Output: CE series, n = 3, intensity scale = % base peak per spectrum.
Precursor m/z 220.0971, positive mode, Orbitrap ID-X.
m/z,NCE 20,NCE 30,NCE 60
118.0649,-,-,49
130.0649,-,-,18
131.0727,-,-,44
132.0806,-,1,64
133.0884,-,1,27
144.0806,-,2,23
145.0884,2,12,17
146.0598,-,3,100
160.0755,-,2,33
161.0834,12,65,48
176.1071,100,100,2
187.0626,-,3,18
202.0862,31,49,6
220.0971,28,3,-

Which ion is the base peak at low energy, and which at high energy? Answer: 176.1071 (C11H14NO+) and 146.0598 (C9H8NO+), respectively.
Q: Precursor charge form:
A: [M+H]+
Q: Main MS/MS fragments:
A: 202.0862 C12H12NO2+, 187.0626 C11H9NO2+, 176.1071 C11H14NO+, 161.0834 C10H11NO+, 160.0755 C10H10NO+, 146.0598 C9H8NO+, 145.0884 C10H11N+, 144.0806 C10H10N+
Q: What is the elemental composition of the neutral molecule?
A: C12H13NO3
Q: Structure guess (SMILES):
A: n1(C)c(C)c(C(=O)O)c2cc(OC)ccc21
